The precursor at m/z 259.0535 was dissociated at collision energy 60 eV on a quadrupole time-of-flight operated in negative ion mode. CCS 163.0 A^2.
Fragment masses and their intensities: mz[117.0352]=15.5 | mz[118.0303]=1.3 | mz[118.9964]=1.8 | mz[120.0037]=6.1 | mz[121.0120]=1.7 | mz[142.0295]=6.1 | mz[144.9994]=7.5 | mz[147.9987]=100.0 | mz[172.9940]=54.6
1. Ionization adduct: [M-H]-
2. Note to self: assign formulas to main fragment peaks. 172.9940 C9H3NOS-, 144.9994 C8H3NS-
3. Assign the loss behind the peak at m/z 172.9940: C4H8NO
4. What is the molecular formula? C13H12N2O2S
5. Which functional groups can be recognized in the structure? amide, phenol, benzene ring, thiazole
6. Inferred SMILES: NC(=O)c1cc(-c2csc(C3CC3)n2)ccc1O
